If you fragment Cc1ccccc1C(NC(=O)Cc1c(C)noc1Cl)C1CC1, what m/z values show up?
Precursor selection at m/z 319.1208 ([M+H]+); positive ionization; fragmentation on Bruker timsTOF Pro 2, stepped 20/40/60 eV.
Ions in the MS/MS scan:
75.9950 9 C2H3ClN+
91.0549 10 C7H7+
105.0706 32 C8H9+
117.0705 12 C9H9+
130.0785 14 C10H10+
145.1021 45 C11H13+
162.1288 100 C11H16N+
319.1195 14
Ion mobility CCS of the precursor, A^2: 172.4
